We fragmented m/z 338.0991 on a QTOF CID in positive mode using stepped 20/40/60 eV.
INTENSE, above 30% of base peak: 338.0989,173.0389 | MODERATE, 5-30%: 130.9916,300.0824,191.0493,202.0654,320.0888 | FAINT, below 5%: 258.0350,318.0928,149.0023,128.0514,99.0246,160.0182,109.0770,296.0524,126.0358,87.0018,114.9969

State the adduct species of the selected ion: [M+H]+
Determine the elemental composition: C12H17F2N3O4S
Which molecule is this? 4,4-difluoro-1-{[1-(propan-2-yl)-1H-imidazol-4-yl]sulfonyl}piperidine-3-carboxylic acid
What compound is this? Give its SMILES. CC(C)n1cnc(S(=O)(=O)N2CCC(F)(F)C(C(=O)O)C2)c1
